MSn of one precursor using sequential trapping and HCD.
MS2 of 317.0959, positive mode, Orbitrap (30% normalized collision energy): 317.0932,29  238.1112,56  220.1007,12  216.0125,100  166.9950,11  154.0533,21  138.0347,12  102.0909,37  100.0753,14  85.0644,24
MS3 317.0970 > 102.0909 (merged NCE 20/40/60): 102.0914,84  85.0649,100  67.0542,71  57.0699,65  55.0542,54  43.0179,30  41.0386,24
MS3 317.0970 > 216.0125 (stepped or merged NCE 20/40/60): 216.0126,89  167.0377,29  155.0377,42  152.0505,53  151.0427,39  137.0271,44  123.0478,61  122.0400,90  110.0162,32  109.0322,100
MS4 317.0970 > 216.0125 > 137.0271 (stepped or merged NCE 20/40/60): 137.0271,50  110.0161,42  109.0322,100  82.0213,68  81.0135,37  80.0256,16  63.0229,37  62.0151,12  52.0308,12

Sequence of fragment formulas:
C13H18FN2O4S+ -(C8H6FNO3S)-> C5H12NO+
C13H18FN2O4S+ -(C5H11NO)-> C8H7FNO3S+ -(CH3O2S)-> C7H4FNO+
Q: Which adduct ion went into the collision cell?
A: [M+H]+
Q: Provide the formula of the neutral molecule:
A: C13H17FN2O4S
Q: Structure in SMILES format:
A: CS(=O)(=O)Nc1ccc(F)cc1C(=O)NC1CCOCC1
